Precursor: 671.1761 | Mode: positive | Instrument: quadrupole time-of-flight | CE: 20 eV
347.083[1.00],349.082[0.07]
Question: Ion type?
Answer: [2M+Na]+
Question: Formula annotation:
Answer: C18H16N2O2S
